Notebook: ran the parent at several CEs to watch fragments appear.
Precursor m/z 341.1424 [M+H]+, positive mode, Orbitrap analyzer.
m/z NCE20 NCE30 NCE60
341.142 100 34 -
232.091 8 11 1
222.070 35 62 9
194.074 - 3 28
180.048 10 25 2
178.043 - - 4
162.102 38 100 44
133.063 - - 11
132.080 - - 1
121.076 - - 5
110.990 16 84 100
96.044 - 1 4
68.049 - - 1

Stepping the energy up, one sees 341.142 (C18H21N4OS+) lose its lead to 110.990 (C5H3OS+).
Formula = C18H20N4OS
Smiles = CCCc1nc2cccnc2n1C1CCN(C(=O)c2ccsc2)C1
Name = 3-{2-PROPYL-3H-IMIDAZO[4,5-B]PYRIDIN-3-YL}-1-(THIOPHENE-3-CARBONYL)PYRROLIDINE
